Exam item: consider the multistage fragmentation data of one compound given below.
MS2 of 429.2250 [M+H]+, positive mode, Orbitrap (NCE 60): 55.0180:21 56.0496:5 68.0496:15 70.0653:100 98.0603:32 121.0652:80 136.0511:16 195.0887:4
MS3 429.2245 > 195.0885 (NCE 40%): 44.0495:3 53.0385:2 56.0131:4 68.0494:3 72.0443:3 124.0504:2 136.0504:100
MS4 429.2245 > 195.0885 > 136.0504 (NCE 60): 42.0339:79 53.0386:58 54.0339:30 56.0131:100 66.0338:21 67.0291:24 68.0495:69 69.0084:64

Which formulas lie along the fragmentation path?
C21H29N6O4+ -(C13H18N2O2)-> C8H11N4O2+ -(C2H5NO)-> C6H6N3O+
{"formula": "C21H28N6O4", "smiles": "CNC(=O)Cn1nc(NC(=O)NC(C)c2ccc(OCC(=O)NC3CC3)cc2)cc1C"}
